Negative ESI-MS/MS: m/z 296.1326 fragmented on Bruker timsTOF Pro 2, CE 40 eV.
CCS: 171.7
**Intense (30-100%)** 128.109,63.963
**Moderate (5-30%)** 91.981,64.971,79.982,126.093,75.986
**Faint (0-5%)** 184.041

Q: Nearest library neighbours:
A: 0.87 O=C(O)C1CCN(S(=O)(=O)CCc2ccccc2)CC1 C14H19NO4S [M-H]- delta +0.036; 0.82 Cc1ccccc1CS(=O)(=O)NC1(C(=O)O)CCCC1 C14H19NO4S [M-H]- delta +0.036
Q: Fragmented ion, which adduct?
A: [M-H]-
Q: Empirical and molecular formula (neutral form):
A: C15H23NO3S
Q: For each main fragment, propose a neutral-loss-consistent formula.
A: 128.109 C7H14NO-; 91.981 CH2NO2S-; 79.982 H2NO2S-; 64.971 HO2S-; 63.963 O2S-
Q: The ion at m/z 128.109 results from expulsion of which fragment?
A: C8H8O2S
Q: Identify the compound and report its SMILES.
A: Cc1ccccc1CS(=O)(=O)NCC1(O)CCCCC1
